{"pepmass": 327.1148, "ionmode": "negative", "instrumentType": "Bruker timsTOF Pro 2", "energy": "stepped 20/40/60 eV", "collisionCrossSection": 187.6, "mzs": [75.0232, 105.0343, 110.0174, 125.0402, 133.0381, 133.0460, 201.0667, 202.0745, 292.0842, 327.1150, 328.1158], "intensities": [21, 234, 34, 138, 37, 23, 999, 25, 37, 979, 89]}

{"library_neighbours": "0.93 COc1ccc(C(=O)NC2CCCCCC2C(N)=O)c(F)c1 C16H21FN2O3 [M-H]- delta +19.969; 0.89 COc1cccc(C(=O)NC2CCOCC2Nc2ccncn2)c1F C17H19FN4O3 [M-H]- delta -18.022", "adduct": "[M-H]-", "candidate_formulas": "C18H17FN2O3 (-0.7 ppm), C10H19ClF2N6O2 (-1.6 ppm), C14H21F4O2P (+1.7 ppm), C11H23ClFN4O2P (-3.2 ppm), C18H20ClF3 (+4.6 ppm); 60 CHNOPSFCl formulas within 10 ppm", "formula": "C18H17FN2O3", "smiles": "COc1ccc(C(=O)Nc2ccc(NC(=O)C3CC3)cc2)c(F)c1"}
